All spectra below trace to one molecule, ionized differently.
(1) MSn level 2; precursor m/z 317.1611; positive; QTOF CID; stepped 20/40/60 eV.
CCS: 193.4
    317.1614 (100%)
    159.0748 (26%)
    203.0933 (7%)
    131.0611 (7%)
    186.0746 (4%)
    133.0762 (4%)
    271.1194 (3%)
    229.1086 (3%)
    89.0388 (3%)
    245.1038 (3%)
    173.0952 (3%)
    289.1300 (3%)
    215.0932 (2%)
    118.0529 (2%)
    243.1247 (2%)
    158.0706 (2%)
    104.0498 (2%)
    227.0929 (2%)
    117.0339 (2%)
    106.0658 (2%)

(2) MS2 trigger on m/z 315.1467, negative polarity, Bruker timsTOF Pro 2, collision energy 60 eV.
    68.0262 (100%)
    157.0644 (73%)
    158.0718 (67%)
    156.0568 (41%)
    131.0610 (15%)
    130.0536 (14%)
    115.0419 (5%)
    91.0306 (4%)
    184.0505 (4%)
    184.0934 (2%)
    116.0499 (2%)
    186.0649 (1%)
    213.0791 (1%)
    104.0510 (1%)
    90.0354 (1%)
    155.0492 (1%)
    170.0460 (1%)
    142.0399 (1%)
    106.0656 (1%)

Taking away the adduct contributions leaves 316.1538 from 317.1611 as [M+H]+, 316.1540 from 315.1467 as [M-H]-.
Formula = C16H20N4O3
Fragments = from the [M+H]+ precursor, 271.1194 C14H15N4O2+, 229.1086 C12H13N4O+, 203.0933 C10H11N4O+, 89.0388 C7H5+
Smiles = CCOC1COCC1NC(=O)c1ccc(-n2cncn2)c(C)c1
